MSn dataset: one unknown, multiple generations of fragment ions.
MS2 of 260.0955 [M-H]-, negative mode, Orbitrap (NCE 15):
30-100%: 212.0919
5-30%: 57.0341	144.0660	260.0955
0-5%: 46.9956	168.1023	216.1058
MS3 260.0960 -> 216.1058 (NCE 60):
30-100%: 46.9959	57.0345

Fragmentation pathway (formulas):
C11H18NO4S- -(CO2)-> C10H18NO2S-
1. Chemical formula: C11H19NO4S
2. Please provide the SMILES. C1COCC(CC(=O)O)N1C(=O)C(C)CSC
